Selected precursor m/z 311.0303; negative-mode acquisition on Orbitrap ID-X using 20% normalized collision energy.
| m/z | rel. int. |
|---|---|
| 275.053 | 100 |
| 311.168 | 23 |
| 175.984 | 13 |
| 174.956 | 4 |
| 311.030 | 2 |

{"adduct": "[M+Cl]-", "candidate_formulas": "C18H12OS (0.0 ppm), C8H17ClO8 (-1.1 ppm), C8H16ClF2N2O2P (+1.1 ppm), C10H16N2O3S2 (+2.4 ppm); 23 CHNOPSFCl formulas within 5 ppm", "formula": "C10H16N2O3S2", "fragments": "275.053 C10H15N2O3S2-; 175.984 C5H6NO2S2-", "smiles": "CCC(C)NC(=O)c1cc(S(N)(=O)=O)c(C)s1"}
